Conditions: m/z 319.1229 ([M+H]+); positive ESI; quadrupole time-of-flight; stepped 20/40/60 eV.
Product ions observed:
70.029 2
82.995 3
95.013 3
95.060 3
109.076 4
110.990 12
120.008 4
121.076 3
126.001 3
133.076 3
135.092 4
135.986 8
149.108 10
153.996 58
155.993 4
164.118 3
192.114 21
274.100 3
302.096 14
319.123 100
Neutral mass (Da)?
318.1150
What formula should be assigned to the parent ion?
C15H19N4O2S+
Note: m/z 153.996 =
C6H4NO2S+
Formula:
C15H18N4O2S
RDB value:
9
Notes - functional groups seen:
amide, piperidine, thiophene, imidazole
What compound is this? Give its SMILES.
Cn1ccnc1C1CCCN(C(=O)c2cc(C(N)=O)cs2)C1
Name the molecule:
5-[3-(1-methyl-1H-imidazol-2-yl)piperidine-1-carbonyl]thiophene-3-carboxamide
